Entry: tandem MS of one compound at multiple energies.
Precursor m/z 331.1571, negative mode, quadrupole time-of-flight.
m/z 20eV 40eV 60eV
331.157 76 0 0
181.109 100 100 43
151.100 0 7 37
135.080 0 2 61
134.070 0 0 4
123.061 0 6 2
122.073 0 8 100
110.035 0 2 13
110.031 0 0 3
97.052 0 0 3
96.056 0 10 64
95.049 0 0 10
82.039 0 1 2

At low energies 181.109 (C8H13N4O-) dominates the spectrum; 122.073 (C6H8N3-) does so at high energies.
Question: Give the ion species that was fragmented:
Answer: [M-H]-
Question: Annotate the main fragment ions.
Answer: 181.109 C8H13N4O-; 135.080 C9H11O-; 122.073 C6H8N3-; 110.035 C4H4N3O-; 96.056 C4H6N3-; 95.049 C6H7O-
Question: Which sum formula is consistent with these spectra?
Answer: C17H21FN4O2
Question: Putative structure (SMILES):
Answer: Cc1ccc(F)c(CC(=O)NCC2CCOC2c2nnc(C)[nH]2)c1
Question: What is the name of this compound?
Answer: 2-(2-fluoro-5-methylphenyl)-N-{[(2S,3S)-2-(5-methyl-4H-1,2,4-triazol-3-yl)oxolan-3-yl]methyl}acetamide
